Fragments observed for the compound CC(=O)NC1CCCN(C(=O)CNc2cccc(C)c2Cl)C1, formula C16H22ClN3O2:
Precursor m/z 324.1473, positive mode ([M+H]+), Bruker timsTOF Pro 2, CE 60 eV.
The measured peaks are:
mz,intensity,formula
65.0388,5,C5H5+
84.0809,43,C5H10N+
89.0387,3,C7H5+
91.0544,84,C7H7+
92.0493,4,C6H6N+
104.0498,3,C7H6N+
116.0501,6,C8H6N+
117.0577,27,C8H7N+
118.0653,21,C8H8N+
119.0728,10,C8H9N+
125.0161,4,C7H6Cl+
126.0231,3,C7H7Cl+
126.0917,4,C7H12NO+
154.0425,100,C8H9ClN+
CCS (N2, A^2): 174.2
